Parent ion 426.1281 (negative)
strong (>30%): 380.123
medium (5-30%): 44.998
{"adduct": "[M+HCOO]-", "neutral_mass": "381.1300", "formula": "C18H18F3N3O3", "fragments": "380.123 C18H17F3N3O3-", "groups": "amide, benzene ring, pyridine, morpholine, trifluoromethyl", "smiles": "O=C(NCc1ccc(OC(F)(F)F)cc1)c1cncc(N2CCOCC2)c1", "instrument": "Orbitrap ID-X", "collision_energy": "NCE 20"}
